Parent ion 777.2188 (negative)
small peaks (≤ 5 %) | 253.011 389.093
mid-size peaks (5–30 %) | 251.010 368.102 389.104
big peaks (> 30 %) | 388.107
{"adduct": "[2M-H]-", "formula": "C15H18F3N5O2S", "precursor_ion": "C30H35F6N10O4S2-", "instrument": "Bruker timsTOF Pro 2", "collision_energy": "60 eV", "ccs": "269.0"}
